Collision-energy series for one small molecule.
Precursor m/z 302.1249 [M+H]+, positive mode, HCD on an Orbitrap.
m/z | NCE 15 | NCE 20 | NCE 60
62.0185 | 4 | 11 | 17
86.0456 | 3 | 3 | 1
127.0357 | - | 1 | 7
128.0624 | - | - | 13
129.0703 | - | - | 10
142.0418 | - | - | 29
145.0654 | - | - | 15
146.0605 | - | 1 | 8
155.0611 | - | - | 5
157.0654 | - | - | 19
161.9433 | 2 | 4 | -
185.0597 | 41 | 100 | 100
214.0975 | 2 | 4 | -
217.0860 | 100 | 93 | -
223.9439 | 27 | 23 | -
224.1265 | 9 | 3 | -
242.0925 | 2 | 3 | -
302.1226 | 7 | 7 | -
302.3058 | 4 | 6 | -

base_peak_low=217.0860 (C13H13O3+); base_peak_high=185.0597 (C12H9O2+)
Assigned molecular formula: C14H15N5O3. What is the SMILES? COC(=O)C1=C(C)Nc2nnnn2C1c1cccc(OC)c1.
